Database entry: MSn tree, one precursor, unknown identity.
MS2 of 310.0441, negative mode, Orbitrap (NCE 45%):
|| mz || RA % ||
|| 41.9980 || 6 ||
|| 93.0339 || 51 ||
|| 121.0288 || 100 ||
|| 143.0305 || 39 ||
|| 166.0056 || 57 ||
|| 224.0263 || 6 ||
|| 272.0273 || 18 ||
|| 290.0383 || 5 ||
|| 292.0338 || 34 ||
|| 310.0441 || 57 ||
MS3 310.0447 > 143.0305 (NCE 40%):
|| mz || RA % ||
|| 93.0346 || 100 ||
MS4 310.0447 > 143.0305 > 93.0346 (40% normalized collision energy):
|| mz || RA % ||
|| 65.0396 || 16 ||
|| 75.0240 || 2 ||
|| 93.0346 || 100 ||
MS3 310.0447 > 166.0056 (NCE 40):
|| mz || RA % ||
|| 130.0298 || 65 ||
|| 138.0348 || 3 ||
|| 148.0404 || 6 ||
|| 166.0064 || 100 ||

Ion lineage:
C15H11ClF2NO2- -(C7H6F2O)-> C8H5ClNO-
adduct	[M-H]-
formula	C15H12ClF2NO2
smiles	c1(C)ccc(Cl)cc1NC(=O)c1ccc(OC(F)F)cc1
